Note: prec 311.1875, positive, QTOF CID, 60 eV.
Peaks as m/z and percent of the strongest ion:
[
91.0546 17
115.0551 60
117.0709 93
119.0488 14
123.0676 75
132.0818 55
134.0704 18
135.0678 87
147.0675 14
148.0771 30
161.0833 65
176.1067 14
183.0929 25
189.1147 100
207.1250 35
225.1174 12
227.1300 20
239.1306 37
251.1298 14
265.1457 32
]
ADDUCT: [M+H]+
FORMULA: C18H22N4O
SMILES: OCC1CCCN1c1cc(N2CCc3ccccc3C2)ncn1
